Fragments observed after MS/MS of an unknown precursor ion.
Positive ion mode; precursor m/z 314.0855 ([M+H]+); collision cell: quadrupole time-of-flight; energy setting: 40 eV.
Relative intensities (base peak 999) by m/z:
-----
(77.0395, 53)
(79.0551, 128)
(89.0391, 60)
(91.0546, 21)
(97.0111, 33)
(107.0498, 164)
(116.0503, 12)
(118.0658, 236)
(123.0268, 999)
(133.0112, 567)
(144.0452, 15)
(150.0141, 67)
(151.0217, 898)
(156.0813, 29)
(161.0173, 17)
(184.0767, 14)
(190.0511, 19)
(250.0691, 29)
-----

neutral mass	313.0773
precursor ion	C17H16NO3S+
formula	C17H15NO3S
smiles	O=C(O)C1CN(C(=O)C2CC2c2ccsc2)c2ccccc21
